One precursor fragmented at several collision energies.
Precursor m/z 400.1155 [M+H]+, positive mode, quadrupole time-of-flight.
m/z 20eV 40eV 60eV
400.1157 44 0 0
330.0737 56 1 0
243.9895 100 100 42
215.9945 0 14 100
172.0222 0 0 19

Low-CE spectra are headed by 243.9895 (C12H6NOS2+); high-CE spectra are headed by 215.9945 (C11H6NS2+).
- Exercise: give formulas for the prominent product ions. 330.0737 C16H16N3OS2+; 243.9895 C12H6NOS2+; 215.9945 C11H6NS2+
- Formula: C20H21N3O2S2
- Putative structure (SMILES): CC(C)C(=O)N1CCN(C(=O)c2ccc(-c3nc4ccccc4s3)s2)CC1
